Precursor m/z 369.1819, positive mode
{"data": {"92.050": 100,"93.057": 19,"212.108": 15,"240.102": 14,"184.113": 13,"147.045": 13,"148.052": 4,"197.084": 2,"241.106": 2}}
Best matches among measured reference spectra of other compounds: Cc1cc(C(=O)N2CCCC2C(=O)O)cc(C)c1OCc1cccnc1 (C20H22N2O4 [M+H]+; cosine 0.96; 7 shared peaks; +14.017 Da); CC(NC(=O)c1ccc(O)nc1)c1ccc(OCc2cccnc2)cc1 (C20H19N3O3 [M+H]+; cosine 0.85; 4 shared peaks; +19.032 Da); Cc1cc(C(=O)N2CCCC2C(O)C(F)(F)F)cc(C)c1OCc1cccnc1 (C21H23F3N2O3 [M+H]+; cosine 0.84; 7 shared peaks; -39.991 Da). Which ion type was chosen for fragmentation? [M+H]+. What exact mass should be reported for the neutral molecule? 368.1736. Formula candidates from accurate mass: C12H26FN6O4P (+2.5 ppm), C21H24N2O4 (+2.8 ppm), C11H26Cl2N10 (+7.4 ppm); 66 CHNOPSFCl formulas within 10 ppm. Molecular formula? C21H24N2O4. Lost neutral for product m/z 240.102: C6H11NO2. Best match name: 1-{3,5-dimethyl-4-[(pyridin-3-yl)methoxy]benzoyl}piperidine-3-carboxylic acid. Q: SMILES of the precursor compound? Cc1cc(C(=O)N2CCCC(C(=O)O)C2)cc(C)c1OCc1cccnc1. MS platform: Bruker timsTOF Pro 2. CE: 40 eV. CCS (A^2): 182.4.
